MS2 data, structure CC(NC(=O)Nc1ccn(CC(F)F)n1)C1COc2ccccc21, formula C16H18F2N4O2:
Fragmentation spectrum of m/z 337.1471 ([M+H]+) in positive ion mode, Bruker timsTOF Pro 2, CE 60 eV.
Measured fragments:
77.0387 5
91.0549 100
107.0499 7
119.0847 3
132.0557 2
148.0688 6
154.0415 2
174.0476 5
CCS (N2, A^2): 174.1
